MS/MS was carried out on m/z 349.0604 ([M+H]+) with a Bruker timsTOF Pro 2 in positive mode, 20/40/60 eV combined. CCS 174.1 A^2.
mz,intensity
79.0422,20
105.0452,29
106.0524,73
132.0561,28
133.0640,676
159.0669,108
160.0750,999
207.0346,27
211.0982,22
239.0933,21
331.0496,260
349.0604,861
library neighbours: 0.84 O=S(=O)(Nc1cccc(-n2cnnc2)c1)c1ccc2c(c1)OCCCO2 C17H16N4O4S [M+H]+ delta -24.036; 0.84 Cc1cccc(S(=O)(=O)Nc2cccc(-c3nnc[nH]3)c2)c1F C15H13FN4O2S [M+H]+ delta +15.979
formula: C14H12N4O5S
neutral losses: H2O (water) to 331.0496
rdbe: 11
smiles: Cc1oc(C(=O)O)cc1S(=O)(=O)Nc1ccc(-c2nnc[nH]2)cc1
name: 5-methyl-4-{[4-(4H-1,2,4-triazol-3-yl)phenyl]sulfamoyl}furan-2-carboxylic acid
